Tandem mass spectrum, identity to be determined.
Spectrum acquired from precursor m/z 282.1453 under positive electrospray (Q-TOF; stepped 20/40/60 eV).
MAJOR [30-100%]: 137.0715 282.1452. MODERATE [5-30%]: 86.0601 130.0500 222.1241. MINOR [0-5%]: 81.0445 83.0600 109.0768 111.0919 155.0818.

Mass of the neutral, [M+H]+ basis: 282.1453 - 1.0073 = 281.1380 Da
Neutral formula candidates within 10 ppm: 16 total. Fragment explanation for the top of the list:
C13H19N3O4 +1.7 ppm, 97%
C11H16FN7O -7.2 ppm, 81%
C13H20ClN5 -9.6 ppm, 75%
Unlike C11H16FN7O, C13H19N3O4 can explain m/z 130.0500, namely as C5H8NO3+.
With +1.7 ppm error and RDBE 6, C13H19N3O4 fits the fragments better than the alternatives.
Taking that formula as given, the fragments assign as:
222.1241 C11H16N3O2+, loss of acetic acid (C2H4O2)
137.0715 C7H9N2O+, loss of C6H11NO3
130.0500 C5H8NO3+, loss of C8H12N2O
86.0601 C4H8NO+, loss of C9H12N2O3
81.0445 C4H5N2+, loss of C9H15NO4
Here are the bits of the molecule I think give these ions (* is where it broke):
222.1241 *C1COCCN1C(=O)c1cc(CC)nn1C
137.0715 *C(=O)c1cc(CC)nn1C
86.0601 *C1COCCN1*
81.0445 *c1cc(*)n(C)n1
In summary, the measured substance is CCc1cc(C(=O)N2CCOCC2CC(=O)O)n(C)n1, of composition C13H19N3O4.
